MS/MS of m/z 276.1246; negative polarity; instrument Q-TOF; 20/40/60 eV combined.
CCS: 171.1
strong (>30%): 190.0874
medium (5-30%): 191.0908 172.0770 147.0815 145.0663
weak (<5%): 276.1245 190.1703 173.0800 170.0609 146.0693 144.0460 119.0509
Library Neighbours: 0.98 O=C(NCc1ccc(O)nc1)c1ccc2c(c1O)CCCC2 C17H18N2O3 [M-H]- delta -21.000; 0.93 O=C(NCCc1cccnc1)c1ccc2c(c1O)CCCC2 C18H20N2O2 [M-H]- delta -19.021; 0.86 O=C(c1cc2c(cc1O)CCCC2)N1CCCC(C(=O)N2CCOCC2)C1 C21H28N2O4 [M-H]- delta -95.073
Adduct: [M-H]-
Neutral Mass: 277.1314
Candidate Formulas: C15H19NO4 (+1.7 ppm), C13H21F2NOS (+2.5 ppm), C16H15N5 (-3.1 ppm), C10H20ClN5O2 (+4.8 ppm), C9H20N5O3P (+5.4 ppm); 15 CHNOPSFCl formulas within 10 ppm
Formula: C15H19NO4
Fragments: 190.0874 C11H12NO2-; 172.0770 C11H10NO-; 147.0815 C10H11O-; 145.0663 C10H9O-; 144.0460 C9H6NO-; 119.0509 C8H7O-
Smiles: COC(=O)CCNC(=O)c1cc2c(cc1O)CCCC2
